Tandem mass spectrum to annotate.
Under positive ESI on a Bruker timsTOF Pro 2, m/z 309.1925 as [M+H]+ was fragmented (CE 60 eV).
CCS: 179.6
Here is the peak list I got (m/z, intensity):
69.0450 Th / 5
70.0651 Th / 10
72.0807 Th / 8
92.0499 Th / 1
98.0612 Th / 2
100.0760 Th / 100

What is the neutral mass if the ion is [M+H]+? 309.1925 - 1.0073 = 308.1852 Da.
Taking C15H24N4O3 from the 16 candidates at 10 ppm (+1.2 ppm error, RDBE 6).
Annotated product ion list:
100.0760 C5H10NO+, loss of C10H15N3O2; methylene-morpholinium
72.0807 C4H10N+, loss of C11H15N3O3
70.0651 C4H8N+, loss of C11H17N3O3
69.0450 C3H5N2+, loss of C12H20N2O3
Note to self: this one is O=C(CN1CCOCC1)NC1CC(Cn2ccnc2)CC1O, C15H24N4O3.
